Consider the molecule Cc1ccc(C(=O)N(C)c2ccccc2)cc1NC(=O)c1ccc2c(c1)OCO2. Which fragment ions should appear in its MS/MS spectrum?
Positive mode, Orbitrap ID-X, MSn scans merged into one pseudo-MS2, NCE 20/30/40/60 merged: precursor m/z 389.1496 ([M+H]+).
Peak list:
strong (>30%): 149.023 282.076 389.149
medium (5-30%): 65.038 106.065 121.028 134.060 196.076
